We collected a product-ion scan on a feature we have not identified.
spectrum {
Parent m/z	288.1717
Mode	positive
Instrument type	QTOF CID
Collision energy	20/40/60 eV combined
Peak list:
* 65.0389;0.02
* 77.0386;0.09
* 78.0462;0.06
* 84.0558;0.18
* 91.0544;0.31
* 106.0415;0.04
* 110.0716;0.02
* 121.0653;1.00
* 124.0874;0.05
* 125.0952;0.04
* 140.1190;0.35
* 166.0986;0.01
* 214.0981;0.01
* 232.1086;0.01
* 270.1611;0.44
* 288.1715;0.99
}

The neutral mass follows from [M+H]+ as 288.1717 - 1.0073 = 287.1644 Da.
Within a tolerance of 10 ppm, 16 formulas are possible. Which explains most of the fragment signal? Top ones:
C14H26NO3P -2.1 ppm, 100%
C16H21N3O2 +3.6 ppm, 100%
C9H18FN9O +9.0 ppm, 100%
Parsimony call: C16H21N3O2 (+3.6 ppm, RDBE 8) beats C14H26NO3P, which covers the fragments equally but needs more heteroatom kinds.
Here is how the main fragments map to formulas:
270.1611 C16H20N3O+, loss of water (H2O)
140.1190 C7H14N3+, loss of C9H8O2
121.0653 C8H9O+, loss of C8H13N3O
91.0544 C7H7+, loss of C9H15N3O2; benzyl/tropylium
84.0558 C3H6N3+, loss of C13H16O2
78.0462 C6H6+, loss of C10H16N3O2
77.0386 C6H5+, loss of C10H17N3O2; phenyl
Likely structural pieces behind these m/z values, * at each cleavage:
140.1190 *Nc1cc(C(C)(C)C)n[nH]1
121.0653 *Cc1cccc(OC)c1
91.0544 *Cc1cccc(*)c1
84.0558 *Nc1cc(*)n[nH]1
The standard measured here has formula C16H21N3O2 and structure COc1cccc(CC(=O)Nc2cc(C(C)(C)C)n[nH]2)c1.
